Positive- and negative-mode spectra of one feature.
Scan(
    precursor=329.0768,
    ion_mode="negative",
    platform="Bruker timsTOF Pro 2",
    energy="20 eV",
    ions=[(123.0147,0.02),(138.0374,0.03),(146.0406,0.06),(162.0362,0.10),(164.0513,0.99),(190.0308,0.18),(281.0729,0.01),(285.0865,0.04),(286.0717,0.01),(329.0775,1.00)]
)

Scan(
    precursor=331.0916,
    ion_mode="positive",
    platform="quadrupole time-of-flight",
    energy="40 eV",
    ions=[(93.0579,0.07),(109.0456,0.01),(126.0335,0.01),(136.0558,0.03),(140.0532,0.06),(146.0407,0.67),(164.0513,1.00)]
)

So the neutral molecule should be 330.0841 from 329.0768 as [M-H]-; 330.0843 from 331.0916 as [M+H]+.
{"formula": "C17H15FN2O2S", "fragments": "from the [M+H]+ precursor, 164.0513 C9H7FNO+; 146.0407 C9H5FN+; 140.0532 C7H10NS+; 136.0558 C8H7FN+", "name": "7-fluoro-N-[2-(methylsulfanyl)phenyl]-2-oxo-1,2,3,4-tetrahydroquinoline-4-carboxamide", "smiles": "CSc1ccccc1NC(=O)C1CC(=O)Nc2cc(F)ccc21"}
